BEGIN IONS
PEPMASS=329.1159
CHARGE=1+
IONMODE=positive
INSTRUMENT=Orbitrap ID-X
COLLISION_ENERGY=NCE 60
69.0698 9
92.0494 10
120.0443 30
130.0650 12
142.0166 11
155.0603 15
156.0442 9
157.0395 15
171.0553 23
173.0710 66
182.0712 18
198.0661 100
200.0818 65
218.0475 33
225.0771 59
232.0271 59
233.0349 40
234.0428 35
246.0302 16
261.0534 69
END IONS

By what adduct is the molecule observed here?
[M+H]+
Which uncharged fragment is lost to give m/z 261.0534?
C5H8
Predicted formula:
C17H17ClN4O
Count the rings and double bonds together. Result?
11
Detected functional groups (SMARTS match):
lactam, aniline nitrogen, benzene ring, pyrimidine, aryl chloride
Top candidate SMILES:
CN1C(=O)c2ccccc2N(C2CCCC2)c2nc(Cl)ncc21
